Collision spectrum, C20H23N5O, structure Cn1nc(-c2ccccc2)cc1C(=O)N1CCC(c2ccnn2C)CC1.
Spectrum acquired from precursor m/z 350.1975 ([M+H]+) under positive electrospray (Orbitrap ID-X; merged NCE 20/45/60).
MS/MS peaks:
pic 95.060 intensité 13 = C5H7N2+, pic 116.049 intensité 35 = C8H6N+, pic 121.076 intensité 6 = C7H9N2+, pic 157.076 intensité 8 = C10H9N2+, pic 164.082 intensité 4 = C8H10N3O+, pic 185.071 intensité 100 = C11H9N2O+, pic 192.113 intensité 5 = C10H14N3O+, pic 350.197 intensité 39 = C20H24N5O+
